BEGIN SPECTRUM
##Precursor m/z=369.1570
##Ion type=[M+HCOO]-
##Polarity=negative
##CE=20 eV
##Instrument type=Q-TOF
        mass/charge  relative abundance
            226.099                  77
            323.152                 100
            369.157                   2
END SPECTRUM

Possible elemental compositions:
C18H20N4O2 (+0.5 ppm), C10H21F5N4O2 (+1.0 ppm), C12H25ClN4O4 (+7.3 ppm), C18H25FO2S (+8.8 ppm); 33 CHNOPSFCl formulas within 10 ppm
Give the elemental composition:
C18H20N4O2
Formula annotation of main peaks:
323.152 C18H19N4O2-; 226.099 C13H12N3O-
Which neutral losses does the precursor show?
CH2O2 (formic acid from the adduct) to 323.152
Canonical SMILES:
CN1CC(NC(=O)NCc2cccc(-c3cccnc3)c2)CC1=O
